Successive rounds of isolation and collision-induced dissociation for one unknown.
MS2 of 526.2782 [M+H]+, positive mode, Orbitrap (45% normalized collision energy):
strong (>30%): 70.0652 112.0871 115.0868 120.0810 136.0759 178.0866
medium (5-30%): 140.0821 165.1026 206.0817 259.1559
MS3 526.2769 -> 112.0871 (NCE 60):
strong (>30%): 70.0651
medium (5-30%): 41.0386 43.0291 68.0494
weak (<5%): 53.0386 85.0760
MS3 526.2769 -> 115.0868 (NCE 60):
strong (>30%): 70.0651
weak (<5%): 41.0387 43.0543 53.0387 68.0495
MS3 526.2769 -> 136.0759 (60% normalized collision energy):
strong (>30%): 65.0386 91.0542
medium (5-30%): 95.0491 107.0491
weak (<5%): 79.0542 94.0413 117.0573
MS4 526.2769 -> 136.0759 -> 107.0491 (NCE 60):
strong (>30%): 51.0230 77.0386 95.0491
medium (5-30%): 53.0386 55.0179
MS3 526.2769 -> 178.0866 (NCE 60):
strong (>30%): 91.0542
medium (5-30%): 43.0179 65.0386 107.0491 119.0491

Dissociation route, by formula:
C26H36N7O5+ -(C21H26N4O5)-> C5H10N3+
C26H36N7O5+ -(C18H26N6O4)-> C8H10NO+ -(CH3N)-> C7H7O+
C26H36N7O5+ -(C16H24N6O3)-> C10H12NO2+
Write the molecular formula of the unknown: C26H35N7O5. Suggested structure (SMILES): C(c1ccccc1)C(NC(=O)C(CCCN=C(N)N)NC(=O)C(Cc1ccc(O)cc1)NC(C)=O)C(N)=O. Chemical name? DTP3.
